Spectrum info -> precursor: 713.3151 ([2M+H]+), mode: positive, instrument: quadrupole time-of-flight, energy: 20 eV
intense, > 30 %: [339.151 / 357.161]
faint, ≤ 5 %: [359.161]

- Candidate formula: C20H21FN2O3
- Which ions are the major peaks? 357.161 C20H22FN2O3+
